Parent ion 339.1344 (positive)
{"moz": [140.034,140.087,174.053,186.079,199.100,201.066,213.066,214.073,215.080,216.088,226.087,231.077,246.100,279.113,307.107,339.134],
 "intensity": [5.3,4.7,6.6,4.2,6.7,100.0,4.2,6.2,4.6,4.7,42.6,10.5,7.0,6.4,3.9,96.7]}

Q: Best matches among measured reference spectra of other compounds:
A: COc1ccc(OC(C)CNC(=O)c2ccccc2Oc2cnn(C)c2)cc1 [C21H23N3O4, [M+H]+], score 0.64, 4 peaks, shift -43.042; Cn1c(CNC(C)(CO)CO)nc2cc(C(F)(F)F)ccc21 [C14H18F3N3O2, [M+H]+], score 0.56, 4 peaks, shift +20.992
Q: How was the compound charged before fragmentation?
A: [M+H]+
Q: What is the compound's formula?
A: C19H18N2O4
Q: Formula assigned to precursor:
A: C19H19N2O4+
Q: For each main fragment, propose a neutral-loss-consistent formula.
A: 246.100 C13H14N2O3+, 231.077 C12H11N2O3+, 226.087 C14H12NO2+, 201.066 C11H9N2O2+, 199.100 C13H13NO+
Q: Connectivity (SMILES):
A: COCc1cc(C(=O)N(C)c2ccccc2Oc2ccccc2)no1
Q: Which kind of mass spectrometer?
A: Bruker timsTOF Pro 2
Q: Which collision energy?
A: 20 eV
Q: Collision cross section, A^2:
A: 174.7
